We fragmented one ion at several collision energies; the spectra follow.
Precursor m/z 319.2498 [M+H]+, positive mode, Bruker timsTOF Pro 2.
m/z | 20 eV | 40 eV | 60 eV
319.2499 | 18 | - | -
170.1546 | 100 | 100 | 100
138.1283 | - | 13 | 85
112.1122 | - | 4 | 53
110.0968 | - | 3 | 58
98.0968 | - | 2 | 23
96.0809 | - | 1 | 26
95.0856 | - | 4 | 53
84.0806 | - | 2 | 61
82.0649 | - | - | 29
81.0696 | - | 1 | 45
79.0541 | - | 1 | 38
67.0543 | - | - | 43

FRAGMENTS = 170.1546 C10H20NO+, 138.1283 C9H16N+, 112.1122 C7H14N+, 110.0968 C7H12N+, 98.0968 C6H12N+, 96.0809 C6H10N+, 95.0856 C7H11+, 84.0806 C5H10N+
FORMULA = C18H30N4O
SMILES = c1(CN2CCCCC(CCOC)C2)nnc(C2CC2)n1C1CC1
